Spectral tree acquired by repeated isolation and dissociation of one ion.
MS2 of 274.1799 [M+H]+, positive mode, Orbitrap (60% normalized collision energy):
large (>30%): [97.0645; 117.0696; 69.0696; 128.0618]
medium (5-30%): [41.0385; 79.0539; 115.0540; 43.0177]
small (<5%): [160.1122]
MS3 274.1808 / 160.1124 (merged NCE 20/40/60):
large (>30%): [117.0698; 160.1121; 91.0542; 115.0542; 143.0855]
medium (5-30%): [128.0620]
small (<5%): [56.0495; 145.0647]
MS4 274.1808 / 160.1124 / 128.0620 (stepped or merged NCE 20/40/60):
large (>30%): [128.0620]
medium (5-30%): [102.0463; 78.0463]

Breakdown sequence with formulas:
C17H24NO2+, minus C6H10O2 gives C11H14N+, minus CH6N gives C10H8+
Question: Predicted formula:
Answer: C17H23NO2
Question: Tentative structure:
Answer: CC1(C)CC1C(=O)NCC1CCC(c2ccccc2)O1
